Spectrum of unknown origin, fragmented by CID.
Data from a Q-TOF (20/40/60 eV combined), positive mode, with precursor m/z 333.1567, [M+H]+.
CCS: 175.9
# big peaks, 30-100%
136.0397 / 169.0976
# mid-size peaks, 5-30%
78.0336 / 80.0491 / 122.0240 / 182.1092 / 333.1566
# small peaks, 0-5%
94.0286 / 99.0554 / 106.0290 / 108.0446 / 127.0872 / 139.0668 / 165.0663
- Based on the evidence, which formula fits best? C16H20N4O4
- In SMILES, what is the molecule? COc1ncccc1C(=O)N1CCOC(c2nnc(C(C)C)o2)C1
